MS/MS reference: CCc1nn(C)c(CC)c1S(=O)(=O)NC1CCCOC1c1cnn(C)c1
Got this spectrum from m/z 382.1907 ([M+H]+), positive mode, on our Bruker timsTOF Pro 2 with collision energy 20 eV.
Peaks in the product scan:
165.1032, 1.00 C9H13N2O+ | 201.0701, 0.66 | 181.1221, 0.59 | 300.1381, 0.35 C13H22N3O3S+ | 382.1912, 0.32 C17H28N5O3S+ | 185.0752, 0.28 C8H13N2OS+ | 164.1195, 0.11 C9H14N3+
CCS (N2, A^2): 190.2
